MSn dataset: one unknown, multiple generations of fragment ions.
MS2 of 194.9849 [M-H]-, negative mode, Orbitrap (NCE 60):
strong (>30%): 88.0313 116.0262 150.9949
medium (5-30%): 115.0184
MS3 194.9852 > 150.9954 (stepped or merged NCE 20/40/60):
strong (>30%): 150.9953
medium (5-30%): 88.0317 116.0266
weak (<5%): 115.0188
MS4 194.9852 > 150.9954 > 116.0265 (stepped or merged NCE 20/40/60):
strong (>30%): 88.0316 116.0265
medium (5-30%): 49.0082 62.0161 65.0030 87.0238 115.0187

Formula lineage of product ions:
C9H4ClO3- -(CO2)-> C8H4ClO- -(Cl)-> C8H4O-
1. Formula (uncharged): C9H5ClO3
2. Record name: 2-chloro-1-benzofuran-3-carboxylic acid
3. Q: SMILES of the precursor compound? C(=O)(O)c1c(Cl)oc2ccccc12
